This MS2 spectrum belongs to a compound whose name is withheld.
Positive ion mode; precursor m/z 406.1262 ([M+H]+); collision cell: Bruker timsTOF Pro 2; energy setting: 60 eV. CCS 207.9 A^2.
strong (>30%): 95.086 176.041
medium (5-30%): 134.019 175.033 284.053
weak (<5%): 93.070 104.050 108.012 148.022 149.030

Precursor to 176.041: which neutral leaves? C10H16NO3S. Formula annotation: C19H23N3O3S2. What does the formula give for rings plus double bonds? 10. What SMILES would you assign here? CN(C)S(=O)(=O)c1ccc(-c2csc(NC(=O)C3CC4CCC3C4)n2)cc1.
